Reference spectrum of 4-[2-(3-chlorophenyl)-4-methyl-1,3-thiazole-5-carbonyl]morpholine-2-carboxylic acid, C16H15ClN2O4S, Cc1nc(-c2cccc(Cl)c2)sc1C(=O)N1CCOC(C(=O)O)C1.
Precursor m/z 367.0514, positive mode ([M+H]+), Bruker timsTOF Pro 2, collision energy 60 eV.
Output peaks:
m/z,intensity,ion
70.9957,46,
86.0609,28,C4H8NO+
125.0148,22,C7H6Cl+
138.0111,698,
154.9721,1000,
166.9731,30,
207.9972,164,C10H7ClNS+
209.0061,97,
210.0146,448,C10H9ClNS+
222.0132,36,
223.0226,35,
235.0095,59,C11H8ClN2S+
235.9936,119,C11H7ClNOS+
252.0243,23,
254.0039,21,
